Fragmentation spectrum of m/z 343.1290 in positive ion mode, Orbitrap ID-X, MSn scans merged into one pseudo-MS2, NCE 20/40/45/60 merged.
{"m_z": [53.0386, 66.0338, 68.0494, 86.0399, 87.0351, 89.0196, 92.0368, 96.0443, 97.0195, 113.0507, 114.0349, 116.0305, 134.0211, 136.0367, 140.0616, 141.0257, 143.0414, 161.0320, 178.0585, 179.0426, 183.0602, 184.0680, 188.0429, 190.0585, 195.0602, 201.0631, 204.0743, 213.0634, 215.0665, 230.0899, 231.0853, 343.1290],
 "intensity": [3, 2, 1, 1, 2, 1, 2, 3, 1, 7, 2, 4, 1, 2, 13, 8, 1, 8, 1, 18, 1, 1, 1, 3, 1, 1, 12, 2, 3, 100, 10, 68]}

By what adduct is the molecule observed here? [M+H]+. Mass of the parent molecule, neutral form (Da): 342.1216. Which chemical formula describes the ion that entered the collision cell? C14H15F4N6+. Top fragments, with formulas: 230.0899 C10H11F3N3+, 204.0743 C8H9F3N3+, 140.0616 C6H7FN3+. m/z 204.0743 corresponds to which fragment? C8H9F3N3+. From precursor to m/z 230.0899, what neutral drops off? C4H4FN3. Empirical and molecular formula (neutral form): C14H14F4N6. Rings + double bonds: 9. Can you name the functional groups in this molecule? piperazine; pyrimidine; trifluoromethyl; aryl fluoride. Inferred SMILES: c1(C)cc(C(F)(F)F)nc(N2CCN(c3ncncc3F)CC2)n1.
